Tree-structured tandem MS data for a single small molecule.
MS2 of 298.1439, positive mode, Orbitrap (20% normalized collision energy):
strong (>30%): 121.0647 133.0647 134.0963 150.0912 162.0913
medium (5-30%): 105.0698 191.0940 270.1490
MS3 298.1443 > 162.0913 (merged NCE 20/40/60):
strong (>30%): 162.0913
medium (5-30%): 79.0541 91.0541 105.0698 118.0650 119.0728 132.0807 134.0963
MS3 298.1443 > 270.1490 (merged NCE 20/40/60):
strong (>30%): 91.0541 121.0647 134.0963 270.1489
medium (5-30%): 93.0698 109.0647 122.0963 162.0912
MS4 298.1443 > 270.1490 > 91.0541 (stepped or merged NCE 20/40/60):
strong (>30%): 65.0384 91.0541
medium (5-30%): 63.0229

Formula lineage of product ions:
C18H20NO3+ -(C8H8O2)-> C10H12NO+
C18H20NO3+ -(CO)-> C17H20NO2+ -(C10H13NO2)-> C7H7+
adduct	[M+H-H2O]+
formula	C18H21NO4
smiles	c1ccoc1C(O)(CNC(=O)COc1ccccc1C)C1CC1
